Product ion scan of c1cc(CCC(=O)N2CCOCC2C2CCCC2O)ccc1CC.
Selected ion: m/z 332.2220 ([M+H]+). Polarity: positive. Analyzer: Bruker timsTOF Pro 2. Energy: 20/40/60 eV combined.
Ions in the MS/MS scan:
pic 86.0604 / 25; pic 91.0546 / 10; pic 119.0860 / 45; pic 133.1018 / 10
pic 154.1233 / 63; pic 172.1338 / 7; pic 314.2121 / 100; pic 332.2229 / 12
